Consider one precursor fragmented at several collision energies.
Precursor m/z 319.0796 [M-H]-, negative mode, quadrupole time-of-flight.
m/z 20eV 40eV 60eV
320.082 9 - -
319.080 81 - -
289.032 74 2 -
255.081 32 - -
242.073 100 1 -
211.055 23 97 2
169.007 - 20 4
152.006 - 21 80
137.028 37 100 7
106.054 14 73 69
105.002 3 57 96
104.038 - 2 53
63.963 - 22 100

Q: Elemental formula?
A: C12H20N2O4S2
Q: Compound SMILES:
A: COC(C)CS(=O)(=O)Nc1ccccc1N=S(C)(C)=O
